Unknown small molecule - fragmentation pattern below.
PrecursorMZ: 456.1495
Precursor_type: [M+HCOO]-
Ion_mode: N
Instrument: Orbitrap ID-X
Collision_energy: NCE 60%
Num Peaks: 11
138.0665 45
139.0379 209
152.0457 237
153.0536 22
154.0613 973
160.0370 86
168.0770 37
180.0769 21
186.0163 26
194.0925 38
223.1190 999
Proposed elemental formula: C18H20F3N5O3. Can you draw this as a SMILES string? COc1cc(N2CCN(C(=O)Nc3cccc(C(F)(F)F)c3)CC2)nc(OC)n1.
